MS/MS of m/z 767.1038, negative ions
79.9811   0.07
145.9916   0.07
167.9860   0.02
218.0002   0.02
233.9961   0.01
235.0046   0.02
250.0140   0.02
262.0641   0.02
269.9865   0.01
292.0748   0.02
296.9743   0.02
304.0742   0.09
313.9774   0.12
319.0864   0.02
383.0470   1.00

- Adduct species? [2M-H]-
- Composition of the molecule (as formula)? C16H17ClN2O5S
- Peak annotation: 145.9916 C4H4NO3S-, 79.9811 H2NO2S-
- Elucidated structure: NS(=O)(=O)c1cc(C(=O)Nc2cc(Cl)ccc2OCC2CCC2)co1
- Which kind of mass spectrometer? Bruker timsTOF Pro 2
- Energy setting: 60 eV
- Collision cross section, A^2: 259.0
